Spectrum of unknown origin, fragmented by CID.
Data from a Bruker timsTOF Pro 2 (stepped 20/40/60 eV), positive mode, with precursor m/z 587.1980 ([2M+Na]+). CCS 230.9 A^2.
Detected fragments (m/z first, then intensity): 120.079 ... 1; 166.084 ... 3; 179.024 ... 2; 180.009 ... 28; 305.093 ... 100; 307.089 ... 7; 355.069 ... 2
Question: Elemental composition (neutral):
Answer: C13H18N2O3S
Question: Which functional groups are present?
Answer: carboxylic acid, amide, thiazole
Question: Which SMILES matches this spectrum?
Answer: O=C(CCc1nccs1)NC1(C(=O)O)CCCCC1
